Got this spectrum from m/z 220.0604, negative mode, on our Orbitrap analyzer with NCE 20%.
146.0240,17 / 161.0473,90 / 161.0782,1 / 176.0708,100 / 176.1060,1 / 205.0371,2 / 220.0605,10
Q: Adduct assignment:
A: [M-H]-
Q: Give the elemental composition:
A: C11H11NO4
Q: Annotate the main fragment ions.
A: 176.0708 C10H10NO2-; 161.0473 C9H7NO2-; 146.0240 C8H4NO2-
Q: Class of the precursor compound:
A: Indoles and derivatives
Q: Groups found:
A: carboxylic acid, methoxy, benzene ring, indole
Q: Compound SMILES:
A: O(C)c1cc2cc(C(=O)O)[nH]c2cc1OC
